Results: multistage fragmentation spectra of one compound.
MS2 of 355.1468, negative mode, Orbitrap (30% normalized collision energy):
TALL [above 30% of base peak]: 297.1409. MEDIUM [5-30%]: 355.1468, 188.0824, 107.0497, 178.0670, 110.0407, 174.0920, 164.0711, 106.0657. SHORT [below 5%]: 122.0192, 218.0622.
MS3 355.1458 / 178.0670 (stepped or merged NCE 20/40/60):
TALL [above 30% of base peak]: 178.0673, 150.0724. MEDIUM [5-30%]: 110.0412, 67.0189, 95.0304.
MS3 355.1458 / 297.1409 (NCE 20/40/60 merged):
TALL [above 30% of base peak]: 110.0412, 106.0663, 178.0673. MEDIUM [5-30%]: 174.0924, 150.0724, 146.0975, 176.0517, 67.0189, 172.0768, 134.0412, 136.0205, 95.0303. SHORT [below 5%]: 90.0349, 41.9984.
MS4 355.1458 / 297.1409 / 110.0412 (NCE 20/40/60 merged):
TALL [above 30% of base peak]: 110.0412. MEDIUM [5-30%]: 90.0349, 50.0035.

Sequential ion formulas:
C20H20FN2O3-, minus C10H11NO2 gives C10H9FNO-
C20H20FN2O3-, minus C2H2O2 gives C18H18FN2O-, minus C12H13NO gives C6H5FN-
Which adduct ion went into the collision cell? [M-H]-. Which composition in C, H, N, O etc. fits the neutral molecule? C20H21FN2O3. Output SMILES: Cc1ccc(OCC(=O)NCC2CC(=O)N(c3ccc(F)cc3)C2)cc1.
